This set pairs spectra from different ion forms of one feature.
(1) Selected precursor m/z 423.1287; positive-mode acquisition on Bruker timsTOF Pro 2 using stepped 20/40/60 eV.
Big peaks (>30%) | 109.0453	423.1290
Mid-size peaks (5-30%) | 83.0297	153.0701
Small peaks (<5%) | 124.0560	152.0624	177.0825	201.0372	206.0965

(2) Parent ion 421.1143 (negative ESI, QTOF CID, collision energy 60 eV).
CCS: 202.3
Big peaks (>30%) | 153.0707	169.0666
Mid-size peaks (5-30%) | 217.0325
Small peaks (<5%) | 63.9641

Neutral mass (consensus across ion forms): 422.1214 from 423.1287 as [M+H]+, 422.1216 from 421.1143 as [M-H]-
Formula	C22H19FN4O2S
Fragments	from the [M+H]+ precursor, 153.0701 C12H9+, 109.0453 C7H6F+
Smiles	Cc1c(NS(=O)(=O)c2cccc(-c3ccccc3)c2)nnn1Cc1cccc(F)c1
